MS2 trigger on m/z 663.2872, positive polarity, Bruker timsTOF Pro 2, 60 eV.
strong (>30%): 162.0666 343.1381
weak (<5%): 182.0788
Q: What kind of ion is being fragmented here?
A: [2M+Na]+
Q: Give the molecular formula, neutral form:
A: C15H20N4O4
Q: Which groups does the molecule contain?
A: ester, amide, pyridine
Q: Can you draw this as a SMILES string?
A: C(C)C(C)C(=O)NCC(=O)OCCn1nc2ccccn2c1=O
